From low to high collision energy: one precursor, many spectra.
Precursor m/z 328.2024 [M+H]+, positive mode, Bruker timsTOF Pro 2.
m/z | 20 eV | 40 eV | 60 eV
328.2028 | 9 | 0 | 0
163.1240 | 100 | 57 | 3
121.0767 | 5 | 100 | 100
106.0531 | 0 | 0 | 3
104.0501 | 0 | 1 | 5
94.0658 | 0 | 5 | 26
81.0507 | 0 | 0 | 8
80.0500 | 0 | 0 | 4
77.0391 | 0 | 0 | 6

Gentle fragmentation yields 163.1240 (C10H15N2+) as the main ion, while stronger fragmentation makes 121.0767 (C7H9N2+) the main ion.
Question: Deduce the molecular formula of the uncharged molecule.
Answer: C19H25N3O2
Question: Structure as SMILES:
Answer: COc1ccc(CC(=O)NC2CCCc3cn(C(C)C)nc32)cc1
